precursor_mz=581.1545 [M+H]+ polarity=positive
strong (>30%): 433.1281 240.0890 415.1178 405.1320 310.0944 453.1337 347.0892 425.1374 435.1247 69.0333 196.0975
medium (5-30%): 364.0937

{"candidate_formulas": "C23H26FN6O9P (-1.8 ppm), C24H26ClFN6O8 (-2.1 ppm), C24H24F4N8OS2 (+3.7 ppm); 424 CHNOPSFCl formulas within 5 ppm", "formula": "C23H26FN6O9P", "fragments": "69.0333 C4H5O+", "name": "Fostamatinib", "smiles": "COc1cc(Nc2ncc(F)c(Nc3ccc4c(n3)N(COP(=O)(O)O)C(=O)C(C)(C)O4)n2)cc(OC)c1OC", "instrument": "Orbitrap ID-X", "collision_energy": "NCE 60"}
